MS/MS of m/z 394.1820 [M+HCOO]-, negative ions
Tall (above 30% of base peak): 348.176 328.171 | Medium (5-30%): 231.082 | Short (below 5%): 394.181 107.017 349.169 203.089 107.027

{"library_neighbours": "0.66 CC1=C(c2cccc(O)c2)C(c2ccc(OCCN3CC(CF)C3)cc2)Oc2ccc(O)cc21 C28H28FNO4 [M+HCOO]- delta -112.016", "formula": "C15H28FN3O3S", "smiles": "CCCS(=O)(=O)N1CCC(NC(=O)N2CCCC(C)(F)C2)CC1", "name": "3-fluoro-3-methyl-N-[1-(propane-1-sulfonyl)piperidin-4-yl]piperidine-1-carboxamide", "instrument": "Bruker timsTOF Pro 2", "collision_energy": "stepped 20/40/60 eV", "ccs": "191.3"}
